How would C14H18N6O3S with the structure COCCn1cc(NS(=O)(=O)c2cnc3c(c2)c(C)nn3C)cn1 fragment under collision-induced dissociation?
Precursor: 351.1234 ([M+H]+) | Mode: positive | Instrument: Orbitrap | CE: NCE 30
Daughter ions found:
351.1232:6 212.0485:2 141.0892:4 140.0814:100 110.0708:2 86.0596:10 83.0473:2 59.0488:16
